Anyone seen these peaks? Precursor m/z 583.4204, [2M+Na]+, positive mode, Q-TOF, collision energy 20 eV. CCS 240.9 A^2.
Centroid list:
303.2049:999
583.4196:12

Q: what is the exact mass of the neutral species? 280.2151
What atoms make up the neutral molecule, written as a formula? C16H28N2O2
Which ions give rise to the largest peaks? 303.2049 C16H28N2NaO2+
